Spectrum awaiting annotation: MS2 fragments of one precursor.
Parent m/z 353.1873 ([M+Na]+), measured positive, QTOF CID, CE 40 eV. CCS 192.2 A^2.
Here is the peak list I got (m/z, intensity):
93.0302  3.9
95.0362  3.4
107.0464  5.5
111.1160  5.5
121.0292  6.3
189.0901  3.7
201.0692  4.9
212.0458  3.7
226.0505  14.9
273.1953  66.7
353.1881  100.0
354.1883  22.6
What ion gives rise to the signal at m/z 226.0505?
C8H13NNaO3S+
What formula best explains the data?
C16H30N2O3S
How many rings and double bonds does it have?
3
Substructure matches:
urea
Propose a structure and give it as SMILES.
CC1CCC(NC(=O)NC2CCC(S(C)(=O)=O)CC2)CC1C
